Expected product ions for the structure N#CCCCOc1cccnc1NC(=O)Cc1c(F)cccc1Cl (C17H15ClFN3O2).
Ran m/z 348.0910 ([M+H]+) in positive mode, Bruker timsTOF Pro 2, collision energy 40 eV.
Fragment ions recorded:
94.0292 6 C5H4NO+
110.0482 22
111.0559 67
133.0403 6
137.0351 2 C6H5N2O2+
143.0063 60 C7H5ClF+
161.0715 16
178.0981 100
263.0382 3 C13H9ClFN2O+
330.0812 2 C17H14ClFN3O+
Collision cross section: 176.7
